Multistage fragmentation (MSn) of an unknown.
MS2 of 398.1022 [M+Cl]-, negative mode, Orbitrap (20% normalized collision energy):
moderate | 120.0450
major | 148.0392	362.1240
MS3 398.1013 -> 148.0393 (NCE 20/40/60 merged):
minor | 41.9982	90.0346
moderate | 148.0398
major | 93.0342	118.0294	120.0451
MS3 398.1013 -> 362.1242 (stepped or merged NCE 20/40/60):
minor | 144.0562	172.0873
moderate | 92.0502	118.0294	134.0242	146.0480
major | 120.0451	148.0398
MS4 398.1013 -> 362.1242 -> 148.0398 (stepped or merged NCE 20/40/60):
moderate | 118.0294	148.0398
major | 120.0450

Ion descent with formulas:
C19H17ClN5O3- -(ClH)-> C19H16N5O3- -(C11H10N4O)-> C8H6NO2-
Question: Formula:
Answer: C19H17N5O3
Question: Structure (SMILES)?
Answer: Cn1nc(-c2cccnc2)cc1CNC(=O)Cn1c(=O)oc2ccccc21
